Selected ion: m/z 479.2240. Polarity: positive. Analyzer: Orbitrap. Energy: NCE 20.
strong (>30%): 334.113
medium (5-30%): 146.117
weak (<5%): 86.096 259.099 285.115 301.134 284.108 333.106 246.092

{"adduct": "[M]+", "formula": "C27H33N3O3S"}
